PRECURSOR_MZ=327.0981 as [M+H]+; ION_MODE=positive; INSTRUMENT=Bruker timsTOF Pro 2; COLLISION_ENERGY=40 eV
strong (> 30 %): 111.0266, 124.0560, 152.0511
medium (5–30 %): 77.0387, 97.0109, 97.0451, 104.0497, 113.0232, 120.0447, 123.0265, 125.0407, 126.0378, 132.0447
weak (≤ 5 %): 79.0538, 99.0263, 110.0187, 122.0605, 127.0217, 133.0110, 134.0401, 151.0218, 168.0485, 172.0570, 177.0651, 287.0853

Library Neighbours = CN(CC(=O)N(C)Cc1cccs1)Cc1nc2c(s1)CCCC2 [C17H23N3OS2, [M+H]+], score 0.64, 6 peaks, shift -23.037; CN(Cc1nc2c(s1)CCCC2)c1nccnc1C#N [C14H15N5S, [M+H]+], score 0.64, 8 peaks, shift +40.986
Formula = C15H16F2N2O2S
Fragments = 152.0511 C8H7FNO+; 124.0560 C7H7FN+; 111.0266 C6H7S+
Rdbe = 8
Groups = amide; aniline nitrogen; benzene ring; thiophene
Smiles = O=C(CNc1ccccc1OC(F)F)NCCc1cccs1
